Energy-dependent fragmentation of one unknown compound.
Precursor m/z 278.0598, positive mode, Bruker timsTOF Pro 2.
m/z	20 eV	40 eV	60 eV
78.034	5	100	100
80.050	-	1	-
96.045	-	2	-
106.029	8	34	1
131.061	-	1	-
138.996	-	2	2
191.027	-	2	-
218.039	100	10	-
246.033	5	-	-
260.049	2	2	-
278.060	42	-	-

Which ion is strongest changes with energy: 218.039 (C10H8N3OS+) at the low end, 78.034 (C5H4N+) at the high end.
Q: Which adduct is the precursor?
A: [M+H]+
Q: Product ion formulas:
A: 218.039 C10H8N3OS+, 106.029 C6H4NO+, 78.034 C5H4N+
Q: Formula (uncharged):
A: C12H11N3O3S
Q: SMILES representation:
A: COC(=O)Cc1csc(NC(=O)c2ccccn2)n1
Q: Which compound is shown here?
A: methyl 2-[2-(pyridine-2-amido)-1,3-thiazol-4-yl]acetate
